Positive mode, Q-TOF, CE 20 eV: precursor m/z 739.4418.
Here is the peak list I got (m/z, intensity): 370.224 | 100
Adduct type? [2M+H]+. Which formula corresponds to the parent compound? C20H27N5O2. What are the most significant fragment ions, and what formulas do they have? 370.224 C20H28N5O2+.
